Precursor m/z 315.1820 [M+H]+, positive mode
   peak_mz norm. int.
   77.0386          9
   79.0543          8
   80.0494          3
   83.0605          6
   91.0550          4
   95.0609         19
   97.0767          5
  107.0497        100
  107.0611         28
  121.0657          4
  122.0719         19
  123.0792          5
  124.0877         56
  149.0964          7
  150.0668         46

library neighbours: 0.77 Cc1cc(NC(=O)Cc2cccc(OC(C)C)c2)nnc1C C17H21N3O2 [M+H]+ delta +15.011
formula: C17H22N4O2
diagnostic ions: 91.0550 = benzyl/tropylium; 77.0386 = phenyl
smiles: c1(OC(C)C)ccccc1CNC(=O)NCc1ccnc(C)n1
name: 1-[(2-methylpyrimidin-4-yl)methyl]-3-{[2-(propan-2-yloxy)phenyl]methyl}urea
instrument: Bruker timsTOF Pro 2
collision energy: 40 eV
ccs: 175.1
